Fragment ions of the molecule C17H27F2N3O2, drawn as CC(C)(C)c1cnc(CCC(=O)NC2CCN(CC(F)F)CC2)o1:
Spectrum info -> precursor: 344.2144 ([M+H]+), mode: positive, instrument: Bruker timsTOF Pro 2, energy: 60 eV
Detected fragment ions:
major (> 30 %): 79.0546, 81.0704, 98.0971, 120.0629, 134.0972, 148.0937. moderate (5–30 %): 92.0311, 100.0400.
CCS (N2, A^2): 189.1
